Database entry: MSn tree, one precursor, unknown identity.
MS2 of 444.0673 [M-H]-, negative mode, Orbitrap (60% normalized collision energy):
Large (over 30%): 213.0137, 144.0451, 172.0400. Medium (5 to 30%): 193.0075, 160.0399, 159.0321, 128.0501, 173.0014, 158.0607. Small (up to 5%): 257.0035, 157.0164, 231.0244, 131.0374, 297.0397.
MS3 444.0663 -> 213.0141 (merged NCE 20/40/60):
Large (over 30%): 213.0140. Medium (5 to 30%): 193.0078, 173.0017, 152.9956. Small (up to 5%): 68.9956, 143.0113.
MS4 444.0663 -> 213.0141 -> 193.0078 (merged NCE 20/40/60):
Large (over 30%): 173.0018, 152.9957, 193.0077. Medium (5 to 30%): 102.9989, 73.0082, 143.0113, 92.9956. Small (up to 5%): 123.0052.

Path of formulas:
C20H12F6NO4- -(C12H9NO4)-> C8H3F6- -(FH)-> C8H2F5-
Question: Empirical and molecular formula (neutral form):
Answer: C20H13F6NO4
Question: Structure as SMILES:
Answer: COc1cc(C=C(C#N)C(=O)O)ccc1OCc1ccc(C(F)(F)F)cc1C(F)(F)F
Question: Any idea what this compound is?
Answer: PROTAC ERRalpha ligand 2
